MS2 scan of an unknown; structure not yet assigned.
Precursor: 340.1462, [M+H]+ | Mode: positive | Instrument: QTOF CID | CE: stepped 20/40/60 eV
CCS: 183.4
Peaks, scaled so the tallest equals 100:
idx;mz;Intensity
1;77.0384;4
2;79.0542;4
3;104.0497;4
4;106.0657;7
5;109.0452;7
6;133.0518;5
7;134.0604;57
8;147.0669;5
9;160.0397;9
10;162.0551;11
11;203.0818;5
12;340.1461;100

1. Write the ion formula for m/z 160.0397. C9H6NO2+
2. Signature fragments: 109.0452 = fluorobenzyl; 77.0384 = phenyl
3. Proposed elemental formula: C19H18FN3O2
4. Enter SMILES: Cc1ccc2oc(C(=O)N3CCNCC3c3cccc(F)c3)cc2n1
5. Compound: 2-(3-fluorophenyl)-1-{5-methylfuro[3,2-b]pyridine-2-carbonyl}piperazine
